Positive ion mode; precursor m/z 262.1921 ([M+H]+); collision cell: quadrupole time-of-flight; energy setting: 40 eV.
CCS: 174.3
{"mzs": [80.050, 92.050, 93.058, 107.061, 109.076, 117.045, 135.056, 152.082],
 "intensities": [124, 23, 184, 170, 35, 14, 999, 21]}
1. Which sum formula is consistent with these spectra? C15H23N3O
2. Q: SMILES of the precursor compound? O=C(NCc1ccncc1)NC1CCCCCCC1
3. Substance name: 1-cyclooctyl-3-[(pyridin-4-yl)methyl]urea
